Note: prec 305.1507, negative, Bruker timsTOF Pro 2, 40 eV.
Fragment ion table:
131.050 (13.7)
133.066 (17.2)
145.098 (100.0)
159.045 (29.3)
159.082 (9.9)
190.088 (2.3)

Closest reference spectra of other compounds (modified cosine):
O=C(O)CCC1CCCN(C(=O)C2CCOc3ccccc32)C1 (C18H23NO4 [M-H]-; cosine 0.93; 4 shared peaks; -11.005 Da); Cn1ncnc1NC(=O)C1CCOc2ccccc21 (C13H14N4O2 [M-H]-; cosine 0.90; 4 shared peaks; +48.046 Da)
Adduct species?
[M-H]-
What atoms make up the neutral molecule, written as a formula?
C16H22N2O4
How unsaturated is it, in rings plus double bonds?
7
Structural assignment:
CN(C)CCN(CC(=O)O)C(=O)C1CCOc2ccccc21
Library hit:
2-[1-(3,4-dihydro-2H-1-benzopyran-4-yl)-N-[2-(dimethylamino)ethyl]formamido]acetic acid
